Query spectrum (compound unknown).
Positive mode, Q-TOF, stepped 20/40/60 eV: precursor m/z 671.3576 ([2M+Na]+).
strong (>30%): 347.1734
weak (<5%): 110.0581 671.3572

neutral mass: 324.1838
precursor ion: C40H48N4NaO4+
fragments: 347.1734 C20H24N2NaO2+; 110.0581 C4H9NNaO+
formula: C20H24N2O2
rdbe: 10
groups: alcohol; urea; benzene ring
smiles: c1c(C)cccc1C(NC(=O)N1CCC1CO)c1cccc(C)c1
